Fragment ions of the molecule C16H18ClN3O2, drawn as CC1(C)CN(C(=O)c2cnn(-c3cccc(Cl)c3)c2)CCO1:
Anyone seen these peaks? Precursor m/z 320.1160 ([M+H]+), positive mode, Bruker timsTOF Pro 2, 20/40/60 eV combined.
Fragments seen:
111.000 10
138.011 5
142.053 10
150.011 10
205.017 100
233.084 4
249.043 8
320.116 30
